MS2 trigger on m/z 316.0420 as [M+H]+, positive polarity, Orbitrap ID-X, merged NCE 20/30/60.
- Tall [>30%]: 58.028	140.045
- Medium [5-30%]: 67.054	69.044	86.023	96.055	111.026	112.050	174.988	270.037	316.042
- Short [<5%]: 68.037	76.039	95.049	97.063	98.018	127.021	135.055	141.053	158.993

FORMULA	C11H13N3O4S2
SMILES	c1(C)cc(S(=O)(=O)Nc2cnn(CC(=O)O)c2)c(C)s1
